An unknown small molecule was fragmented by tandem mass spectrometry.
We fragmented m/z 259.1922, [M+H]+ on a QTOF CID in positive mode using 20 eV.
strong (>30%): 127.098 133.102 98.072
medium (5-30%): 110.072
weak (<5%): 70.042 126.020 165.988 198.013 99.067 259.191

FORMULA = C15H22N4
SMILES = CCn1cnnc1CNC(C)c1ccc(C)c(C)c1
